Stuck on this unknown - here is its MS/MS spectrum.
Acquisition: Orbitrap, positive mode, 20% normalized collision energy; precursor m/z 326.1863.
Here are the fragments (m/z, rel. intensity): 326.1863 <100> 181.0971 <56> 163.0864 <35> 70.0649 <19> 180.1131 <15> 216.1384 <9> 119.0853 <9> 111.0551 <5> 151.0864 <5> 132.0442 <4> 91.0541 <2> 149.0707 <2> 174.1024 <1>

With [M+H]+ as the ion type, we get M = 326.1863 - 1.0073 = 325.1790.
13 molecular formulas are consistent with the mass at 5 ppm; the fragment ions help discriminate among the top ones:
C19H23N3O2 0.0 ppm, 100%
C14H24ClN7 +2.6 ppm, 62%
C13H29Cl2N5 -3.0 ppm, 55%
C16H24FN3O3 -3.5 ppm, 100%
C12H20FN9O +4.7 ppm, 66%
Result: C19H23N3O2 (0.0 ppm, RDBE 10). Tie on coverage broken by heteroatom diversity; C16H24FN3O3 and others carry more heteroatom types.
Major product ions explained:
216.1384 C14H18NO+, loss of C5H6N2O
180.1131 C9H14N3O+, loss of C10H10O
163.0864 C9H11N2O+, loss of C10H13NO
151.0864 C8H11N2O+, loss of C11H13NO
119.0853 C9H11+, loss of C10H13N3O2
111.0551 C5H7N2O+, loss of C14H17NO
70.0649 C4H8N+, loss of C15H16N2O2
Structure: CCC(C(=O)N1CC(Cn2nc(C)ccc2=O)C1)c1ccccc1 (C19H23N3O2).
